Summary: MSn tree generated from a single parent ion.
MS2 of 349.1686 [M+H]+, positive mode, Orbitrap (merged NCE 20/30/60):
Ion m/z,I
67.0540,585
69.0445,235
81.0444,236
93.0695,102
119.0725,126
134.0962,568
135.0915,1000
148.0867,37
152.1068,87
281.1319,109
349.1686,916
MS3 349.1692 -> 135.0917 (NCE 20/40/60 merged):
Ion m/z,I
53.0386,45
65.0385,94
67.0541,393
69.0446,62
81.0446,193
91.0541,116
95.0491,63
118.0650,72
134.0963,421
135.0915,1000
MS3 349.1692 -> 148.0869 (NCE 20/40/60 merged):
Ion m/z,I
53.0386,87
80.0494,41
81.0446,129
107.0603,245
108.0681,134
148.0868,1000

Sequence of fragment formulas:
C17H25N4O2S+ -(C9H14N2O2S)-> C8H11N2+
C17H25N4O2S+ -(C9H15NO2S)-> C8H10N3+
Formula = C17H24N4O2S
Smiles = Cc1ccc(S(=O)(=O)NC2CC(Cn3cccn3)C2)cc1N(C)C
